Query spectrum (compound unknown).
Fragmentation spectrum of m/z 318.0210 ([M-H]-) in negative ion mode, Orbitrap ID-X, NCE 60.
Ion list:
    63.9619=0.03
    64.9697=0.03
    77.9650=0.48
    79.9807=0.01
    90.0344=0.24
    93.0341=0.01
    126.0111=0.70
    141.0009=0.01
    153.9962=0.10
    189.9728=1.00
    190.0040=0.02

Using [M-H]-, the arithmetic 318.0210 + 1.0073 gives 319.0283 Da for M.
Accurate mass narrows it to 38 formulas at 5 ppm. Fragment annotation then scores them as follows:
C12H14ClNO5S +0.5 ppm, 100%
C11H14NO6PS +1.0 ppm, 100%
C10H10FN3O6S +2.6 ppm, 100%
Tied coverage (C12H14ClNO5S / C11H14NO6PS). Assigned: C12H14ClNO5S | +0.5 ppm | RDBE 6
Identify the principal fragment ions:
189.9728 C6H5ClNO2S-, loss of C6H8O3
153.9962 C6H4NO2S-, loss of C6H9ClO3
90.0344 C6H4N-, loss of C6H9ClO5S
77.9650 NO2S-, loss of C12H13ClO3
Suggested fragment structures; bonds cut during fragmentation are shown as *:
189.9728 *N(*)S(=O)(=O)c1ccccc1Cl
All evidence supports C12H14ClNO5S with the connectivity O=C(O)C1(O)CCCN(S(=O)(=O)c2ccccc2Cl)C1.
